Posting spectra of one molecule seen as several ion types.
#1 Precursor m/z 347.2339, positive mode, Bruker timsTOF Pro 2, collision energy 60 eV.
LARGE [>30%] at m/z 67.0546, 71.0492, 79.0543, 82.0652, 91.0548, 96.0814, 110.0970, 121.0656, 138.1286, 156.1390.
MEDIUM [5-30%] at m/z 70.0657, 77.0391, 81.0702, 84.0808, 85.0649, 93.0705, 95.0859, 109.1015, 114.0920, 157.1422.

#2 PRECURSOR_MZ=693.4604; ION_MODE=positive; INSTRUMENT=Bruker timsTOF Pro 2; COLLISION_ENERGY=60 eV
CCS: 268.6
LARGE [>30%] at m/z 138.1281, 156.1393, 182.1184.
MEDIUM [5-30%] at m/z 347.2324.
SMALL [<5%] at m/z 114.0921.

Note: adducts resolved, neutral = 346.2266 from 347.2339 as [M+H]+; 346.2266 from 693.4604 as [2M+H]+.
Formula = C20H30N2O3
Fragments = from the [M+H]+ precursor, 156.1390 C9H18NO+; 121.0656 C8H9O+; 110.0970 C7H12N+; 91.0548 C7H7+; 71.0492 C4H7O+
Smiles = COc1cccc(CCCNC(=O)N2CCC(C3CCCO3)CC2)c1
